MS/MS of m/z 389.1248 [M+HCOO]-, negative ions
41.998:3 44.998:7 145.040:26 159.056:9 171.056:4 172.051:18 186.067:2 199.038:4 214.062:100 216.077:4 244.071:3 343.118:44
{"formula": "C20H16N4O2", "precursor_ion": "C21H17N4O4-", "neutral_losses": "CH2O2 (formic acid from the adduct) to 343.118", "class": "Organoheterocyclic compounds > Diazanaphthalenes > Benzodiazines", "smiles": "O=C1NCc2nc3ccccc3c(=O)n2C1Cc1c[nH]c2ccccc12", "name": "Glyantrypine", "main_family": "Trichocomaceae", "instrument": "Orbitrap ID-X", "collision_energy": "NCE 15/20/60 merged"}
